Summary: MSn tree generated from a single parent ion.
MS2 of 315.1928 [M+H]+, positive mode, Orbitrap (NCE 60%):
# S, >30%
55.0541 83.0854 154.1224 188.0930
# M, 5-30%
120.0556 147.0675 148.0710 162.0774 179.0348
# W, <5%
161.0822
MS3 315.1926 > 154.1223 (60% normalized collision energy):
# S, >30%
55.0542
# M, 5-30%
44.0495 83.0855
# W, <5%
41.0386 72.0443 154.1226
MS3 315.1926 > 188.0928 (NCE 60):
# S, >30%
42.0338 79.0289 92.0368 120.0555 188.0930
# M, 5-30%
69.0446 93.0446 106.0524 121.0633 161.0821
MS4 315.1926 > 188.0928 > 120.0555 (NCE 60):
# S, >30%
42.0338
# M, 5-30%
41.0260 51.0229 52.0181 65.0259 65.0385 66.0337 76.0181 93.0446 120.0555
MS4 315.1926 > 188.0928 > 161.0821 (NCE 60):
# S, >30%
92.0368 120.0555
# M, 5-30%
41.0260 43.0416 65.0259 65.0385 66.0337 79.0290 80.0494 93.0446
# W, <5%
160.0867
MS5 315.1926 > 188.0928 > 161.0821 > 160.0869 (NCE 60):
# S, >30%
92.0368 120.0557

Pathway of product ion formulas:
C16H23N6O+ -(C7H7N5)-> C9H16NO+
C16H23N6O+ -(C7H13NO)-> C9H10N5+ -(C3H4N2)-> C6H6N3+
C16H23N6O+ -(C7H13NO)-> C9H10N5+ -(CHN)-> C8H9N4+
Based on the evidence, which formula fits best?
C16H22N6O
Connectivity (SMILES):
C1(C(=O)NCCNc2ccc(-n3cccn3)nn2)CCCCC1
